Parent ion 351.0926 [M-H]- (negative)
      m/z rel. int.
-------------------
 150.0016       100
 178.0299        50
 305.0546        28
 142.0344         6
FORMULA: C18H16N4O2S
SMILES: NC(=O)c1c(NC(=O)c2cnc3ccccc3n2)sc2c1CCCC2
NAME: N-(3-carbamoyl-4,5,6,7-tetrahydro-1-benzothiophen-2-yl)quinoxaline-2-carboxamide
INSTRUMENT: Bruker timsTOF Pro 2
COLLISION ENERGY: 60 eV
CCS: 185.5
